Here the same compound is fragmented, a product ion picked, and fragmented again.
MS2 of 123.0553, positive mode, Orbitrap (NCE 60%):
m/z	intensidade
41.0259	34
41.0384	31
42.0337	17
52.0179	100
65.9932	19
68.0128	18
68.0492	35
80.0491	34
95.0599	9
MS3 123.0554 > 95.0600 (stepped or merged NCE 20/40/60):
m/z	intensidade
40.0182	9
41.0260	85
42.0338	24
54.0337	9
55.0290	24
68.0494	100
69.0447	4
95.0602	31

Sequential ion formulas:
C6H7N2O+ -(CO)-> C5H7N2+
Question: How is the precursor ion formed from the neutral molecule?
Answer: [M+H-H2O]+
Question: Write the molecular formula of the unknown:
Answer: C6H8N2O2
Question: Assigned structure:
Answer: CCc1ncc(C(=O)O)[nH]1
